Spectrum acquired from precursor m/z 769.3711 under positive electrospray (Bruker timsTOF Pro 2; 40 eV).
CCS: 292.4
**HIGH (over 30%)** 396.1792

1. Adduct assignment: [2M+Na]+
2. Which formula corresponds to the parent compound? C22H23N5O
3. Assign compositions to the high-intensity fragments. 396.1792 C22H23N5NaO+
